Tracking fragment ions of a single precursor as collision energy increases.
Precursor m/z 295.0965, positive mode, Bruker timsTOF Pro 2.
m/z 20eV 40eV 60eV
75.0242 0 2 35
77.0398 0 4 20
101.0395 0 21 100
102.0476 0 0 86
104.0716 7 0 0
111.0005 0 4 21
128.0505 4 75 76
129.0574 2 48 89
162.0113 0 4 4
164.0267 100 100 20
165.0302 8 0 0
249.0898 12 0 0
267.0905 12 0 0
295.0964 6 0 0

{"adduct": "[M+H]+", "fragments": "249.0898 C12H14ClN4+; 111.0005 C6H4Cl+; 77.0398 C6H5+; 75.0242 C6H3+", "formula": "C13H15ClN4O2", "smiles": "CC(C(=O)O)N(C)Cc1cn(-c2ccc(Cl)cc2)nn1"}
